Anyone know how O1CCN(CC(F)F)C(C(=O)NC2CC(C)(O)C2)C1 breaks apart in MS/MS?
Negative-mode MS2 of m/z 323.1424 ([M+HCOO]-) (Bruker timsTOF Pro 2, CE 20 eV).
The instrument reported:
277.1371 83
257.1308 100
193.0802 10
173.0734 59
153.0671 15
123.0565 5
CCS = 170.2
